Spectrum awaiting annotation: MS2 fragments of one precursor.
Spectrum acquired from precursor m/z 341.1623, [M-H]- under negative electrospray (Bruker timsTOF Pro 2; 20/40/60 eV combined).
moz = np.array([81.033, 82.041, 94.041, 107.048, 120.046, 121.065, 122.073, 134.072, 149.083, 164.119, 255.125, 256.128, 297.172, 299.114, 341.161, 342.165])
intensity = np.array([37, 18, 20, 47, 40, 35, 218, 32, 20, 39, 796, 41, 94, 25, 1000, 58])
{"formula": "C18H22N4O3", "smiles": "c1nnc(C2CCCN(C(=O)c3cccc(C(=O)O)c3)C2)n1C(C)C"}
